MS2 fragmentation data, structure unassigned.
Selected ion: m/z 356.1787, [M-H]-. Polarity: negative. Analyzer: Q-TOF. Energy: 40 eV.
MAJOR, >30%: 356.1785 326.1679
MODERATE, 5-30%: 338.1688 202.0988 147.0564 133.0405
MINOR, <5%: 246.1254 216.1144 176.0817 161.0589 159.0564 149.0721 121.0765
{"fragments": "338.1688 C20H21FN3O-, 326.1679 C19H21FN3O-, 216.1144 C12H14N3O-, 202.0988 C11H12N3O-, 159.0564 C9H7N2O-, 147.0564 C8H7N2O-, 133.0405 C7H5N2O-", "formula": "C20H24FN3O2", "groups": "amide, benzene ring, pyrrolidine, pyrazole, aryl fluoride", "smiles": "O=C(c1c[nH]nc1C1CCOCC1)N1CCC(Cc2ccc(F)cc2)C1"}
